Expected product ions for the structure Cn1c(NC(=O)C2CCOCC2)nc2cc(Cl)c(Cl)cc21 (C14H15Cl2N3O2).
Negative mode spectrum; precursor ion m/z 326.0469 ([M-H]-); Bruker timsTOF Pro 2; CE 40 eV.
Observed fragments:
<pre>
213.995 | 1.00
198.971 | 0.43
326.047 | 0.17
308.036 | 0.05
225.958 | 0.04
</pre>
CCS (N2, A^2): 175.4
